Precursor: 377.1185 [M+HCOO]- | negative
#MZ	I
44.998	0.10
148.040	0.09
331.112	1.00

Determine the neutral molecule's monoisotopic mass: 332.1195
Formulas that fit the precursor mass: C14H27ClF2S2 (-2.3 ppm), C17H20N2O3S (+2.5 ppm), C22H17FO2 (-2.9 ppm), C13H19F2N4O2P (-3.2 ppm), C9H24N4O5S2 (+4.5 ppm); 35 CHNOPSFCl formulas within 5 ppm
Formula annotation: C17H20N2O3S
Parent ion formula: C18H21N2O5S-
Which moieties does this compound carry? amide, phenol, benzene ring, thiazole
Inferred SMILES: C1CCC(c2nc(C)c(C(=O)NCc3cccc(O)c3)s2)CO1
Instrument: Orbitrap ID-X
Collision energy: 15% (normalized)
